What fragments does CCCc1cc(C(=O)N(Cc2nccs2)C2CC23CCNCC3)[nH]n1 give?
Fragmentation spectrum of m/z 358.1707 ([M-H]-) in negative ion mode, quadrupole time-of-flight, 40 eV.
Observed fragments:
m/z:109.0773, rel:100, assignment:C6H9N2- / m/z:222.1063, rel:37, assignment:C11H16N3S- / m/z:273.1732, rel:23, assignment:C15H21N4O- / m/z:176.0838, rel:19, assignment:C9H10N3O- / m/z:83.9914, rel:19, assignment:C3H2NS- / m/z:136.0633, rel:10 / m/z:233.0620, rel:9, assignment:C11H11N3OS- / m/z:234.0711, rel:8, assignment:C11H12N3OS- / m/z:222.1121, rel:5 / m/z:65.0143, rel:3, assignment:C3HN2- / m/z:80.0370, rel:3, assignment:C4H4N2- / m/z:358.1685, rel:2, assignment:C18H24N5OS-
CCS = 189.8
